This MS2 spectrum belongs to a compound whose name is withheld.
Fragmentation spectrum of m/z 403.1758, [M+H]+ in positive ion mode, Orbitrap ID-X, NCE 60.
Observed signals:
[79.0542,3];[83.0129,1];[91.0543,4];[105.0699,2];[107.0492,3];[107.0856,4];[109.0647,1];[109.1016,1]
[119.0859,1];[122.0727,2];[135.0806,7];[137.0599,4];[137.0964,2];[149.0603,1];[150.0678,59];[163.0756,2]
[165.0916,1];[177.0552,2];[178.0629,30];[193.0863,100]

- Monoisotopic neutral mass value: 402.1679
- Composition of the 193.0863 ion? C11H13O3+
- What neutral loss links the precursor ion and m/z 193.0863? C11H14O4
- Give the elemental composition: C22H26O7
- Unsaturation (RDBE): 10
- Into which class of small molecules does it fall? Phenylpropanoids and polyketides > Depsides and depsidones
- Structure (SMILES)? COc1c(C)c(O)c(C)c(C)c1C(=O)Oc1c(C)c(C)c(C(=O)O)c(OC)c1C
- Compound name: 4-(4-hydroxy-2-methoxy-3,5,6-trimethylbenzoyl)oxy-2-methoxy-3,5,6-trimethylbenzoic acid
